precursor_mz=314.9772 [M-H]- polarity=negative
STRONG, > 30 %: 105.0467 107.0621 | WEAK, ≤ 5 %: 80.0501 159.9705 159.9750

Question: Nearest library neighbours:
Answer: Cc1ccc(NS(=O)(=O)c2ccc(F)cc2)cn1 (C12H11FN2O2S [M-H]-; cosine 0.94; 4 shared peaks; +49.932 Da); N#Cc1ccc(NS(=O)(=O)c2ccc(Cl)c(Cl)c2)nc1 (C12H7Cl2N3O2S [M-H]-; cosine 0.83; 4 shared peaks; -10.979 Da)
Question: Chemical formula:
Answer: C12H10Cl2N2O2S
Question: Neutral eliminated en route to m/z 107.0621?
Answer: C6H2Cl2O2S
Question: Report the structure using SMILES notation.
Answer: Cc1ccnc(NS(=O)(=O)c2ccc(Cl)c(Cl)c2)c1
Question: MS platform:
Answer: Bruker timsTOF Pro 2
Question: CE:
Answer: 60 eV
Question: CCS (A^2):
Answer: 166.5
